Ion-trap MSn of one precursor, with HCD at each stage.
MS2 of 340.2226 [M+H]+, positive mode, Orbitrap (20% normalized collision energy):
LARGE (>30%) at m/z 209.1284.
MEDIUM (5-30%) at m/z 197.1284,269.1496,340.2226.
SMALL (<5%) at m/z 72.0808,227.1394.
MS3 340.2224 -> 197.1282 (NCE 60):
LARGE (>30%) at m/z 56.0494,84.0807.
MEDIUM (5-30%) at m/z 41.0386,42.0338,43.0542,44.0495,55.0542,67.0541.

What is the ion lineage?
C17H30N3O4+ -(C7H13NO2)-> C10H17N2O2+
formula	C17H29N3O4
smiles	CC(C)N(CCC(=O)O)C(=O)C1CCCN(C(=O)N2CCCC2)C1
